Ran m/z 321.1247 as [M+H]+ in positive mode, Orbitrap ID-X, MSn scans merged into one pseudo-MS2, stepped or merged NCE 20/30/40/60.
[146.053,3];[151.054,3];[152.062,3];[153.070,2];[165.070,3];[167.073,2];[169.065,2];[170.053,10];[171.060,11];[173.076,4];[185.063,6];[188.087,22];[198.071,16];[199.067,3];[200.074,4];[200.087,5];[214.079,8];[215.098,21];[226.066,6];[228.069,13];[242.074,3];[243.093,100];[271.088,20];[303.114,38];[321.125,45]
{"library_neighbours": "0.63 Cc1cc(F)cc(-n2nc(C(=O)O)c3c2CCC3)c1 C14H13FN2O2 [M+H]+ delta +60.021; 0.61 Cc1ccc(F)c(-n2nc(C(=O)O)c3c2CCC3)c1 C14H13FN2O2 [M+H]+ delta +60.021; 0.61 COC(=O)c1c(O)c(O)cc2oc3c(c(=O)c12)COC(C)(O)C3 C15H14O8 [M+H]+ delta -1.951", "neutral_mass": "320.1172", "formula": "C16H17FN2O4", "smiles": "COC(=O)C1C(c2cccc(F)c2)c2c([nH][nH]c2=O)CC1(C)O"}
